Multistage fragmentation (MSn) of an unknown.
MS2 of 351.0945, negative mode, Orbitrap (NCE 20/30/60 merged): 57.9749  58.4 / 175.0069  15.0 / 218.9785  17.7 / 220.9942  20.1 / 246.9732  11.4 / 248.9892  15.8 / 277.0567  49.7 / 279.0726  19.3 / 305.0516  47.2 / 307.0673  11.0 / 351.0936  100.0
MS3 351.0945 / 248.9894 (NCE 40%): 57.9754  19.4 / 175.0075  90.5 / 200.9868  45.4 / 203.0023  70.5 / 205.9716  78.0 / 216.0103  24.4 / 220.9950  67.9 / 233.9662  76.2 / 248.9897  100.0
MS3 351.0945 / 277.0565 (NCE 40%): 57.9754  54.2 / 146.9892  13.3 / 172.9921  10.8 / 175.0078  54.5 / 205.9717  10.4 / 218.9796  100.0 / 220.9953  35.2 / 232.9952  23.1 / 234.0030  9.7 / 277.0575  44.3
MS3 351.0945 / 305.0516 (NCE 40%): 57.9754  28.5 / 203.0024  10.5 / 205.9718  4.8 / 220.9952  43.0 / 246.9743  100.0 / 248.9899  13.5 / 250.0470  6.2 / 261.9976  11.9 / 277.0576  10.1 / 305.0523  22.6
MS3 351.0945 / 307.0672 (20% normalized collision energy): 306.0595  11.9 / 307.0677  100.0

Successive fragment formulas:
C15H19N4O2S2-, minus C2H6O gives C13H13N4OS2-
C15H19N4O2S2-, minus C2H4O gives C13H15N4OS2-
Which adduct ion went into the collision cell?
[M-H]-
Chemical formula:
C15H20N4O2S2
Q: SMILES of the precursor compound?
CCCCN1CNc2c(C(=O)OCC)sc3nc(SC)nc1c23
